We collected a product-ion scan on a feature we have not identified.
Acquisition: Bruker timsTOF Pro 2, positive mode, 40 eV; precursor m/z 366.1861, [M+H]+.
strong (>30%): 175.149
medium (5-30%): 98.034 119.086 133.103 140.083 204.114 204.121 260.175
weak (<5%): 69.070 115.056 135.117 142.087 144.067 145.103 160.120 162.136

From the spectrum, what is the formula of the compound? C18H27N3O3S
Connectivity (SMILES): CCCn1c(O)nnc1S(=O)(=O)Cc1c(C)cc(C(C)(C)C)cc1C
Name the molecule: 5-[(4-tert-butyl-2,6-dimethylphenyl)methanesulfonyl]-4-propyl-4H-1,2,4-triazol-3-ol
